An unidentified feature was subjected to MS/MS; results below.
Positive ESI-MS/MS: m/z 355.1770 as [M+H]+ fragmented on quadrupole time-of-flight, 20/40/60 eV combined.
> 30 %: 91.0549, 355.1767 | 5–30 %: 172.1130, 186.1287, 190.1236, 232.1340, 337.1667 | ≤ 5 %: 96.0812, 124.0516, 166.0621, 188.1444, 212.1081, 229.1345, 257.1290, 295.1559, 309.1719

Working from [M+H]+: M = 355.1770 - 1.0073 = 354.1697 Da.
54 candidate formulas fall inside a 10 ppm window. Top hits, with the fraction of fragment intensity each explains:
C10H24FN8O3P +1.2 ppm, 98%
C19H22N4O3 +1.5 ppm, 100%
C13H23N8O2P +4.4 ppm, 100%
C12H19FN10O2 +5.9 ppm, 100%
Rather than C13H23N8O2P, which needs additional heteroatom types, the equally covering C19H22N4O3 is selected (+1.5 ppm, RDBE 11).
Subformula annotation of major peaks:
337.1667 C19H21N4O2+, loss of water (H2O)
190.1236 C12H16NO+, loss of C7H7N3O2
188.1444 C13H18N+, loss of C6H5N3O3
186.1287 C13H16N+, loss of C6H7N3O3
172.1130 C12H14N+, loss of C7H9N3O3
91.0549 C7H7+, loss of C12H16N4O3; benzyl/tropylium
Which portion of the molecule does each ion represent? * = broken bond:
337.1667 *C1(Cc2nc(-c3ncoc3C)no2)CCCN(Cc2ccccc2)C1
190.1236 *C1(O)CCCN(Cc2ccccc2)C1
188.1444 *CC1(*)CCCN(Cc2ccccc2)C1
186.1287 *CC1(*)CCCN(Cc2ccccc2)C1
Solution: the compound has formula C19H22N4O3 and SMILES Cc1ocnc1-c1noc(CC2(O)CCCN(Cc3ccccc3)C2)n1.
